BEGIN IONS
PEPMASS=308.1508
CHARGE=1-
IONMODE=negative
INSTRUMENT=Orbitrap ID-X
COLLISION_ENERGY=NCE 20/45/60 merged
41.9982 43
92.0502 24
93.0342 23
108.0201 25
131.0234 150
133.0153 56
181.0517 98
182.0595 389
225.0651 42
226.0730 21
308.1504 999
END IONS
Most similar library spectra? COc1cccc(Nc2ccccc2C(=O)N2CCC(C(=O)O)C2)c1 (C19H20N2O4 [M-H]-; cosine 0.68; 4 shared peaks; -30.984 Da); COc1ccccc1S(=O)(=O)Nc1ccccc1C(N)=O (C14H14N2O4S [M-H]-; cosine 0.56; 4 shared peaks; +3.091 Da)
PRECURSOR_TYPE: [M-H]-
Formulas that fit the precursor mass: C17H19N5O (-2.9 ppm), C9H21ClFN9 (-3.8 ppm), C11H24ClN5O3 (+4.2 ppm); 11 CHNOPSFCl formulas within 5 ppm
Top-ranked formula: C17H19N5O
Report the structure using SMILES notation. c1ccc(Oc2nc(NC3CCCCC3)c3[nH]cnc3n2)cc1
